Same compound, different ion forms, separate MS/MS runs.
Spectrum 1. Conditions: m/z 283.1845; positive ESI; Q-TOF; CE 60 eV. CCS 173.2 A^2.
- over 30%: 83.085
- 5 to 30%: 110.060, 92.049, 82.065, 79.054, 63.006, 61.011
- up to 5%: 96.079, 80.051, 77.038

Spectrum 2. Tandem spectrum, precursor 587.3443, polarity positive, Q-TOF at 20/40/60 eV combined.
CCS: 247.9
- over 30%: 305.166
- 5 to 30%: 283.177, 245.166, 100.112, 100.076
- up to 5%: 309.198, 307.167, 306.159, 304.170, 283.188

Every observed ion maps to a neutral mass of 282.1772 from 283.1845 as [M+H]+, 282.1775 from 587.3443 as [2M+Na]+.
FORMULA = C15H26N2OS
FRAGMENTS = from the [M+H]+ precursor, 92.049 C6H6N+, 83.085 C6H11+, 82.065 C5H8N+, 79.054 C6H7+, 61.011 C2H5S+
SMILES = O=C1CC2(CCN(CCSC3CCCCC3)C2)CN1
